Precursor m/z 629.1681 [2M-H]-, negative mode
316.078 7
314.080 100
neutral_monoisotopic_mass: 315.0874
Elemental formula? C14H18ClNO5
Which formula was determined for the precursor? C28H35Cl2N2O10-
Top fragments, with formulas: 314.080 C14H17ClNO5-
Which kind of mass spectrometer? Bruker timsTOF Pro 2
Which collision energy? 20 eV
Collision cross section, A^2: 239.6
